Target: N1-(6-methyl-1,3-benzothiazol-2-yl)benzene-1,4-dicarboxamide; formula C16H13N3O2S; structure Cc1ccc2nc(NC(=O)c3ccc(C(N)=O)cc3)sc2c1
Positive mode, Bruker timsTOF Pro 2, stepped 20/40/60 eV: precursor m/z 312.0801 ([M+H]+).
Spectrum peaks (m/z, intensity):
m/z (Th) = 75.023 92.050 103.018 120.045 148.040 294.071 312.081
Intensity = 14 4 55 17 100 3 40
ion = [C6H3+] [C6H6N+] [C7H3O+] [C7H6NO+] [C8H6NO2+] [C16H12N3OS+] [C16H14N3O2S+]
